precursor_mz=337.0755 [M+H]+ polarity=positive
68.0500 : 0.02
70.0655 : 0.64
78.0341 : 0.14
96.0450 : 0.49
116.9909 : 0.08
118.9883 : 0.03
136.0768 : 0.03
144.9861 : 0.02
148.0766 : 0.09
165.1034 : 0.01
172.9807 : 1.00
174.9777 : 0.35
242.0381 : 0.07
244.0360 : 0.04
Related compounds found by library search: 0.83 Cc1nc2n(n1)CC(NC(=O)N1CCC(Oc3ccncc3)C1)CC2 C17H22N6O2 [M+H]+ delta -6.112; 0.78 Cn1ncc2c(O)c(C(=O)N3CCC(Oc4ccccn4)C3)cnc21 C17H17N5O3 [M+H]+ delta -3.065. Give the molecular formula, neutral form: C16H14ClFN2O3. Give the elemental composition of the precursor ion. C16H15ClFN2O3+. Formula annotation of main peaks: 242.0381 C11H10ClFNO2+, 172.9807 C7H3ClFO2+, 116.9909 C5H3ClF+, 78.0341 C5H4N+, 70.0655 C4H8N+. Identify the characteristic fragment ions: 70.0655 = pyrrolinium (proline/pyrrolidine immonium). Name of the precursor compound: 2-chloro-4-fluoro-6-[3-(pyridin-2-yloxy)pyrrolidine-1-carbonyl]phenol. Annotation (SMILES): O=C(c1cc(F)cc(Cl)c1O)N1CCC(Oc2ccccn2)C1. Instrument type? Bruker timsTOF Pro 2. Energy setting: 40 eV. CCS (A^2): 170.6.
